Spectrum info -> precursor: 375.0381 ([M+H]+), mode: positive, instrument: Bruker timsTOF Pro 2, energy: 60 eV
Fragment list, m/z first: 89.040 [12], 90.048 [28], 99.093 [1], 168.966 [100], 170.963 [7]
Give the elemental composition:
C14H19BrN2O3S
SMILES:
c1ccc(CS(=O)(=O)CC(=O)N2CCNC(C)C2)cc1Br
